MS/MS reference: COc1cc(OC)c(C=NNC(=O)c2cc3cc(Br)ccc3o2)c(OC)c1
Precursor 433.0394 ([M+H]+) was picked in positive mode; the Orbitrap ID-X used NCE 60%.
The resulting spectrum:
222.9391 78 = C9H4BrO2+
209.9550 38 = C8H5BrNO+
179.0578 98 = C9H9NO3+
178.0499 49 = C9H8NO3+
169.0859 48 = C9H13O3+
150.0548 100 = C8H8NO2+
109.0647 49 = C7H9O+
95.0490 44
